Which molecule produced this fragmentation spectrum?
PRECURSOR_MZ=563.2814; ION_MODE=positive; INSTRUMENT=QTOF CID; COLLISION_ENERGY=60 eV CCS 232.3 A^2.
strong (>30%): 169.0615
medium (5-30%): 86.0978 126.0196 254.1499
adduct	[2M+H]+
formula	C13H19N3O4
smiles	COc1cc(C(=O)N2CCNC(=O)C2CC(C)C)on1
